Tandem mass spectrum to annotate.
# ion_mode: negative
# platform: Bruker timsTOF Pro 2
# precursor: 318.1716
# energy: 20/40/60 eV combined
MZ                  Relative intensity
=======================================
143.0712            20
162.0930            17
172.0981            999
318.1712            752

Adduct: [M-H]-
Neutral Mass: 319.1784
Precursor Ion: C18H24NO4-
Fragments: 172.0981 C8H14NO3-
Formula: C18H25NO4
Rdbe: 7
Groups: carboxylic acid, amide, benzene ring
Smiles: Cc1ccc(CC(=O)NCC(C(=O)O)C2CCOCC2)cc1C
